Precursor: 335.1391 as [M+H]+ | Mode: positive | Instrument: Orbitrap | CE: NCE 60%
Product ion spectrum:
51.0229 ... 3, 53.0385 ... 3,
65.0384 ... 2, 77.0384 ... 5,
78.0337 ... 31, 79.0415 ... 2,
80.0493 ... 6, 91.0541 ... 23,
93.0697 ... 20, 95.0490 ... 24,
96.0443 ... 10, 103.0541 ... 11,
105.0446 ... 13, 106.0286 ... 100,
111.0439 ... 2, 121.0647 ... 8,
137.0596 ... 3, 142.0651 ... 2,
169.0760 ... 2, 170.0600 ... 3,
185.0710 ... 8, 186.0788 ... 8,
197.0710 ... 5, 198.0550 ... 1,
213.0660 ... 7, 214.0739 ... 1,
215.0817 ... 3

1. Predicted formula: C20H18N2O3
2. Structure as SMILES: O=C(Nc1cccc(OCCOc2ccccc2)c1)c1cccnc1
3. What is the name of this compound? N-[3-(2-phenoxyethoxy)phenyl]nicotinamide
